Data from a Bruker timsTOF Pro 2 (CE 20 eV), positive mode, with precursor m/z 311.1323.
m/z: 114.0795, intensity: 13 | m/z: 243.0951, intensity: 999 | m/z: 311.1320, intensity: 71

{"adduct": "[M+H]+", "neutral_mass": "310.1241", "formula": "C14H16F2N4O2", "fragments": "243.0951 C11H13F2N2O2+", "groups": "urea; benzene ring; imidazole; aryl fluoride", "smiles": "O=C(NCCOc1ccc(F)cc1F)NCCn1ccnc1"}
